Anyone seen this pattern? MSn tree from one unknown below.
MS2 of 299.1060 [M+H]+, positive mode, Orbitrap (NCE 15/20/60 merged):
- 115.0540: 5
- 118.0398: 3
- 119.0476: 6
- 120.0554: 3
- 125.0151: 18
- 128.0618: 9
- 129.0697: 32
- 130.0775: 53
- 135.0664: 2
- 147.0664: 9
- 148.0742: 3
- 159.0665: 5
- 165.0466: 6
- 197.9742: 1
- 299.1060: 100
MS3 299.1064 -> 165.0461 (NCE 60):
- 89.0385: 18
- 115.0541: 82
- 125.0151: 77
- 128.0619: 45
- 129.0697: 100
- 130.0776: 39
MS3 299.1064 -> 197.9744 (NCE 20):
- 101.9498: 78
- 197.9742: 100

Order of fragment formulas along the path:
C16H16ClN4+ -(C6H6N4)-> C10H10Cl+
FORMULA	C16H15ClN4
SMILES	Clc1ccc(C2CCCN2c2ncnc3[nH]ccc23)cc1
